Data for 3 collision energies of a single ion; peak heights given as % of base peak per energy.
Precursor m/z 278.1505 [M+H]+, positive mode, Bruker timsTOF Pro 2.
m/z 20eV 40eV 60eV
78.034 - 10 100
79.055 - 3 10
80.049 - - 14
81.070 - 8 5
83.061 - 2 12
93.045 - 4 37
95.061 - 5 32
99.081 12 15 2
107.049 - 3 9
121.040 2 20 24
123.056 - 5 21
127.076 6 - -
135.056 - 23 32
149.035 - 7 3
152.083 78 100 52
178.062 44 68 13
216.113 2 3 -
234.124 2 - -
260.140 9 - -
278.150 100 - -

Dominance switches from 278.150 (C14H20N3O3+) to 78.034 (C5H4N+) across the collision energy range.
{"formula": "C14H19N3O3", "smiles": "CNC(=O)c1ccc(NC(=O)C2CCCOC2C)nc1"}
